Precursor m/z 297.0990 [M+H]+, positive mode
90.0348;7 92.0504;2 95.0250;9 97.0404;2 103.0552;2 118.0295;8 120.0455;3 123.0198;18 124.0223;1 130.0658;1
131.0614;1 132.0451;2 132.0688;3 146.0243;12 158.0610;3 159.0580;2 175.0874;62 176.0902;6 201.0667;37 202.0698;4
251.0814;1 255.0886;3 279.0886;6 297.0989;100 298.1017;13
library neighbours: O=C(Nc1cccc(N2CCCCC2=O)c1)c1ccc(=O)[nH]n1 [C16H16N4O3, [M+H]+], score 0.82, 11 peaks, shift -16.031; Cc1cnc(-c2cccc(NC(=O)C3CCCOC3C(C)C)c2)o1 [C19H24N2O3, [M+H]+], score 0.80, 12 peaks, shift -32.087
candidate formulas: C8H17F4N2O3P (+1.5 ppm), C15H12N4O3 (+2.6 ppm), C10H13ClN8O (+5.5 ppm), C12H22ClO4P (-9.1 ppm), C10H10F2N8O (-9.6 ppm); 40 CHNOPSFCl formulas within 10 ppm
formula: C15H12N4O3
rdbe: 12
groups: amide, benzene ring
smiles: Cc1cnc(-c2cccc(NC(=O)c3ccc(=O)[nH]n3)c2)o1
instrument: Bruker timsTOF Pro 2
collision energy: stepped 20/40/60 eV
ccs: 174.8
